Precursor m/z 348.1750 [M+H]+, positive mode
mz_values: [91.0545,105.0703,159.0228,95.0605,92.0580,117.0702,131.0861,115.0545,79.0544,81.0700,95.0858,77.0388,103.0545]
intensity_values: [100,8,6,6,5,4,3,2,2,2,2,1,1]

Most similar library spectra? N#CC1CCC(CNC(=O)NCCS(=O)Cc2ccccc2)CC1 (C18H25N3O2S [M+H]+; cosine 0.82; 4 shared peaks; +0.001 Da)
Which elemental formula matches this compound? C18H25N3O2S
Give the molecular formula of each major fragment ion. 117.0702 C9H9+, 105.0703 C8H9+, 95.0605 C5H7N2+, 91.0545 C7H7+
Propose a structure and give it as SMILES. Cc1nc(S(=O)(=O)NCC2(c3ccccc3)CCCCC2)cn1C
Instrument: Bruker timsTOF Pro 2
Collision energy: 60 eV
